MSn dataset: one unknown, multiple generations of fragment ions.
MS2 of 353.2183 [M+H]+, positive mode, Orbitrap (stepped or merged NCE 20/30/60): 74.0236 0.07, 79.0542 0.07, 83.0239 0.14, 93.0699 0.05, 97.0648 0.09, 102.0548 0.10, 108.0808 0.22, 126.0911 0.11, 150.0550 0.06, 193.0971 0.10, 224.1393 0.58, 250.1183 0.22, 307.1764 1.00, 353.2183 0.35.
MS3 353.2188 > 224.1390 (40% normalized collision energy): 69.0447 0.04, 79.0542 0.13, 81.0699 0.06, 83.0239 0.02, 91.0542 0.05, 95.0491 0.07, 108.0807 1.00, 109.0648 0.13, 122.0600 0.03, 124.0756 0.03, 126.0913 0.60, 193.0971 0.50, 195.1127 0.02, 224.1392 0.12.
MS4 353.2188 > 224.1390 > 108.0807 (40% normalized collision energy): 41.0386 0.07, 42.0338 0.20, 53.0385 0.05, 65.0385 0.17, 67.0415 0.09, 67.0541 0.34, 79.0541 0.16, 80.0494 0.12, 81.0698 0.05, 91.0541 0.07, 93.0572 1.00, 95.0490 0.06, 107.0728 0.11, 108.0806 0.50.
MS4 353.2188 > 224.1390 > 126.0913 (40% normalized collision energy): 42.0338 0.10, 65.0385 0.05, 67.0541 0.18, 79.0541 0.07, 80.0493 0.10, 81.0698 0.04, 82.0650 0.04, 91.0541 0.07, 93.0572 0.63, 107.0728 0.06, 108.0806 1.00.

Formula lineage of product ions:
C17H29N4O4+ -(C6H11NO2)-> C11H18N3O2+ -(C4H8N2O2)-> C7H10N+
C17H29N4O4+ -(C6H11NO2)-> C11H18N3O2+ -(C4H6N2O)-> C7H12NO+
FORMULA	C17H28N4O4
SMILES	CCOCCCNC(=O)N1CC(c2nc(C)no2)C2(CCOCC2)C1
